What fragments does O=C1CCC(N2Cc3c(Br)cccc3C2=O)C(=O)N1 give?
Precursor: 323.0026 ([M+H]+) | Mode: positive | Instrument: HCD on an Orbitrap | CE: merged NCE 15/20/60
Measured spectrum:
[84.044,24]
[133.052,11]
[143.073,7]
[184.969,5]
[193.960,5]
[211.971,100]
[249.986,23]
[323.003,8]
